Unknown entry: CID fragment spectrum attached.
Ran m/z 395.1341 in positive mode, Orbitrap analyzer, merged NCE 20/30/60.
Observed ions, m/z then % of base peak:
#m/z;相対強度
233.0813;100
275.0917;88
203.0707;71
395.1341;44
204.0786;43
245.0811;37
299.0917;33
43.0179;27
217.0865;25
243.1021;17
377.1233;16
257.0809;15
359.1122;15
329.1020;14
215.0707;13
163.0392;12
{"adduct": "[M+H]+", "precursor_ion": "C19H23O9+", "fragments": "275.0917 C15H15O5+; 245.0811 C14H13O4+; 233.0813 C13H13O4+; 204.0786 C12H12O3+; 203.0707 C12H11O3+", "neutral_losses": "C6H10O5 (an anhydrohexose) to 233.0813", "formula": "C19H22O9", "rdbe": "9", "smiles": "C1(O)C(c2c(O)cc(C)c3c(=O)cc(CC(C)=O)oc23)OC(CO)C(O)C1O", "name": "Aloeresin B"}
